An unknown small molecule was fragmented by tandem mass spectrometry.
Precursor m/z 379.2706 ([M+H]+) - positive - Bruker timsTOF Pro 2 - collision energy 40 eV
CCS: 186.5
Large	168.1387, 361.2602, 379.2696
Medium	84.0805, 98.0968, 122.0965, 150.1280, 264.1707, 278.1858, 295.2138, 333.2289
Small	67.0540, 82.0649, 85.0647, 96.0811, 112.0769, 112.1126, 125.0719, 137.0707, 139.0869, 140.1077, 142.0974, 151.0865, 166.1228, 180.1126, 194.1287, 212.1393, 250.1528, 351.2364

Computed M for [M+H]+: 379.2706 - 1.0073 = 378.2633
10 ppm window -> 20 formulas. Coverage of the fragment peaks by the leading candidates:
C20H34N4O3 +0.6 ppm, 98%
C13H34N10OS -1.2 ppm, 85%
C14H35N8O2P +3.3 ppm, 88%
C13H31FN10O2 +4.7 ppm, 84%
C18H33F3N4O +7.1 ppm, 81%
Scoring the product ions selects C20H34N4O3 (mass error +0.6 ppm, RDBE 6).
Explaining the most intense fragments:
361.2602 C20H33N4O2+, loss of water (H2O)
278.1858 C15H24N3O2+, loss of C5H11NO
264.1707 C14H22N3O2+, loss of C6H13NO
168.1387 C10H18NO+, loss of C10H17N3O2
150.1280 C10H16N+, loss of C10H19N3O3
122.0965 C8H12N+, loss of C12H23N3O3
84.0805 C5H10N+, loss of C15H25N3O3; tetrahydropyridinium (piperidine type)
Final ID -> O=C(C(C)C)N1CCC2C(C1)NC(=O)N2C1CCN(CC2(O)CCC2)CC1 | C20H34N4O3
